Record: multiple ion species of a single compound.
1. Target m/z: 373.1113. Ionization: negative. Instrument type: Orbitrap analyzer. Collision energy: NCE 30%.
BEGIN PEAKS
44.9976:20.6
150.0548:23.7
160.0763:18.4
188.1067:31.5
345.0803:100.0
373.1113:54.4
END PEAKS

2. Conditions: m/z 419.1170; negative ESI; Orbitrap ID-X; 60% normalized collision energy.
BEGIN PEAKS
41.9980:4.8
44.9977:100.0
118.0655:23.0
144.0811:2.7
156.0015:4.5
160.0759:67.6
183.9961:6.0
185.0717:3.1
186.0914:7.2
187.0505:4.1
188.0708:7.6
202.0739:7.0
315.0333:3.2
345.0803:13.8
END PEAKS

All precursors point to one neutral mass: 374.1186 from 373.1113 as [M-H]-; 374.1188 from 419.1170 as [M+HCOO]-.
What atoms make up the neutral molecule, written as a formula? C20H20ClFN2O2
Can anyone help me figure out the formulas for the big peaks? from the [M+HCOO]- precursor, 202.0739 C11H10N2O2-; 188.0708 C11H10NO2-; 186.0914 C12H12NO-; 160.0759 C10H10NO-; 118.0655 C8H8N-
Assigned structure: CC(=O)Nc1ccc(C2(C(=O)NCc3ccc(F)c(Cl)c3)CCC2)cc1
What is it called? N-[(3-CHLORO-4-FLUOROPHENYL)METHYL]-1-(4-ACETAMIDOPHENYL)CYCLOBUTANE-1-CARBOXAMIDE
